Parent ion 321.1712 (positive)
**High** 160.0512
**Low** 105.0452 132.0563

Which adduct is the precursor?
[M+H]+
Calculate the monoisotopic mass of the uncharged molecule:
320.1637
Formula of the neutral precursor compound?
C19H20N4O
2D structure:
Cc1ccn2ncc(C(=O)N3CCC(c4ccccc4C)C3)c2n1
Instrument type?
Bruker timsTOF Pro 2
Collision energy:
40 eV
CCS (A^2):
178.9
